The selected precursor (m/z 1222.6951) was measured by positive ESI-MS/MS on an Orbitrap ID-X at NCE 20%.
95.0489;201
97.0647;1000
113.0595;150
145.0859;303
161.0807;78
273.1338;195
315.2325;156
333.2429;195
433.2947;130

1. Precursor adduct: [M+NH4]+
2. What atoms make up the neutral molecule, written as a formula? C60H100O24
3. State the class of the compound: Steroidal glycosides
4. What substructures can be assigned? ester; alcohol; methoxy; glycoside; steroid-type tetracycle
5. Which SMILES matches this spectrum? O1C(CO)C(O)C(O)C(O)C1OC1C(C)OC(OC2C(C)OC(OC3C(C)OC(OC4C(C)OC(OC5CCC6(C)C(CCC7C6C(O)C(O)C6(C)C(C(C)OC(=O)C(C)=CC)CCC76O)C5)CC4OC)CC3OC)CC2OC)C(O)C1OC
